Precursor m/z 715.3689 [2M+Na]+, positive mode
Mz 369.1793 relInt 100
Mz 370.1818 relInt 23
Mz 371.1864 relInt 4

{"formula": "C19H26N2O4", "precursor_ion": "C38H52N4NaO8+", "fragments": "369.1793 C19H26N2NaO4+", "instrument": "Bruker timsTOF Pro 2", "collision_energy": "20 eV", "ccs": "261.9"}
